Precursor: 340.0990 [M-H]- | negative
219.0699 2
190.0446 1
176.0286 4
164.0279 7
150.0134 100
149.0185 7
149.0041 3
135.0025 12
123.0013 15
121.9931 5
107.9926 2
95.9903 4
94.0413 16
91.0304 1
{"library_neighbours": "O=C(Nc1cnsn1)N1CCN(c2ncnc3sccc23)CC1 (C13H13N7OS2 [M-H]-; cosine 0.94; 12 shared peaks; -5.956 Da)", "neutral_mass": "341.1059", "formula": "C15H15N7OS", "smiles": "O=C(Nc1ccncn1)N1CCN(c2ncnc3sccc23)CC1", "instrument": "Bruker timsTOF Pro 2", "collision_energy": "60 eV", "ccs": "185.1"}
